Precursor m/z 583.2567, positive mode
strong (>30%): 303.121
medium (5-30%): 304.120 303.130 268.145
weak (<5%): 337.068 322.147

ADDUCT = [2M+Na]+
FORMULA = C16H16N4O
PRECURSOR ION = C32H32N8NaO2+
INSTRUMENT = Bruker timsTOF Pro 2
COLLISION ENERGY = 20/40/60 eV combined
CCS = 233.0
